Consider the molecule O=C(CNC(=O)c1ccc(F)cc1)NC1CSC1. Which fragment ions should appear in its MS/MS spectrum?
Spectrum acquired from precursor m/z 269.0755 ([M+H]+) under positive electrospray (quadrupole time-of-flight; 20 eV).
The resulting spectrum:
high, above 30% of base peak:
123.025 [C7H4FO+]
mid, 5-30%:
73.012 [C3H5S+]	152.052 [C8H7FNO+]	179.062 [C9H8FN2O+]	180.046 [C9H7FNO2+]	269.076 [C12H14FN2O2S+]
low, below 5%:
251.065 [C12H12FN2OS+]
CCS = 161.7
